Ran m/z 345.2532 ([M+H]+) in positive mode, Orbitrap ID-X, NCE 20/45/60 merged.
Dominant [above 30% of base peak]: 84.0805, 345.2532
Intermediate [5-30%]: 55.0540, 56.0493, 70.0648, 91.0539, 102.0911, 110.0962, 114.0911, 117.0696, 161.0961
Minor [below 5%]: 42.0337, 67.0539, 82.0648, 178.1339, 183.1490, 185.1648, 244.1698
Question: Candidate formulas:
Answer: C11H30F2N8O2 (-0.2 ppm), C21H32N2O2 (-1.3 ppm), C14H29FN8O (+3.2 ppm); 7 CHNOPSFCl formulas within 5 ppm
Question: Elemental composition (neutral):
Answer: C21H32N2O2
Question: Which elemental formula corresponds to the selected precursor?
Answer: C21H33N2O2+
Question: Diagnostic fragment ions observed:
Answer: 91.0539 = benzyl/tropylium, 84.0805 = tetrahydropyridinium (piperidine type), 70.0648 = pyrrolinium (proline/pyrrolidine immonium)
Question: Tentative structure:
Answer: COC1CCN(C2CCN(C(=O)CCCCc3ccccc3)CC2)C1
Question: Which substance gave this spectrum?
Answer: 1-[4-(3-methoxypyrrolidin-1-yl)piperidin-1-yl]-5-phenylpentan-1-one
